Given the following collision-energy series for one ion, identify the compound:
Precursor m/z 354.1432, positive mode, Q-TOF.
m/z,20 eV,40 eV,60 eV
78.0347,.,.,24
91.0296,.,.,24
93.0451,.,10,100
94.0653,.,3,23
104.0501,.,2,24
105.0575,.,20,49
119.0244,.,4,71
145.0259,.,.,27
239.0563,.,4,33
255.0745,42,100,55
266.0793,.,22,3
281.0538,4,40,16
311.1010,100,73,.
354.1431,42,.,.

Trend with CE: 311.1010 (C15H14F3N2O2+) dominant early, 93.0451 (C5H5N2+) dominant late.
Ionization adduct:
[M+H]+
What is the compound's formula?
C17H18F3N3O2
Molecular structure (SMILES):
CC(N)C(C)C(=O)Nc1ccc(Oc2ccc(C(F)(F)F)cc2)nc1
